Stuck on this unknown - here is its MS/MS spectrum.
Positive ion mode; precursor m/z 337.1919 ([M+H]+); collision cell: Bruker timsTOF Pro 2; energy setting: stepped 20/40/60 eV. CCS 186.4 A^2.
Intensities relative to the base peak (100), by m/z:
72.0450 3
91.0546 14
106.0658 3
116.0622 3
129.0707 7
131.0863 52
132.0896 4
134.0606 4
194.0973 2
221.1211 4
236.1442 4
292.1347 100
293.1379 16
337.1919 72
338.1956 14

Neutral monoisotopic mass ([M+H]+): 337.1919 - 1.0073 = 336.1846 Da
We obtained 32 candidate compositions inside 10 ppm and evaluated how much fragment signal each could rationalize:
C14H24N8S +0.5 ppm, 77%
C18H25FN2O3 -0.9 ppm, 82%
C21H24N2O2 +2.5 ppm, 87%
C16H25ClN6 +5.1 ppm, 79%
Top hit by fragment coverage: C21H24N2O2 [+2.5 ppm, RDBE 11]
Identify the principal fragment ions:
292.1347 C19H18NO2+, loss of dimethylamine or ethylamine (C2H7N)
236.1442 C17H18N+, loss of C4H7NO2
221.1211 C16H15N+, loss of C5H10NO2
134.0606 C8H8NO+, loss of C13H17NO
131.0863 C10H11+, loss of C11H14N2O2
129.0707 C10H9+, loss of C11H16N2O2
116.0622 C9H8+, loss of C12H17N2O2
91.0546 C7H7+, loss of C14H18N2O2; benzyl/tropylium
72.0450 C3H6NO+, loss of C18H19NO
Best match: Cc1ccc(C(=O)N(C)C)cc1NC(=O)C1CCCc2ccccc21 [C21H24N2O2]
